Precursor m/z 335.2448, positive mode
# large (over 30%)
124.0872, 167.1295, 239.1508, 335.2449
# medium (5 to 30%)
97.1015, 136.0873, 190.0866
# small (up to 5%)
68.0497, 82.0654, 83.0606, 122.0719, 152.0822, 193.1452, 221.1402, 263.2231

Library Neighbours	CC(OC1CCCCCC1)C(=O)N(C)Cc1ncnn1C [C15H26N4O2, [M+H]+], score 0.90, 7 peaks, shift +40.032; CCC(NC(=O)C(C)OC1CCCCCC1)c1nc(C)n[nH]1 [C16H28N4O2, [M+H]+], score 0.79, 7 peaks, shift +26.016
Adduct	[M+H]+
Formula	C18H30N4O2
Precursor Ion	C18H31N4O2+
Smiles	CC(OC1CCCCCC1)C(=O)N(C)Cc1nnc(C2CC2)n1C
Instrument	Bruker timsTOF Pro 2
Collision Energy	stepped 20/40/60 eV
Ccs	186.6
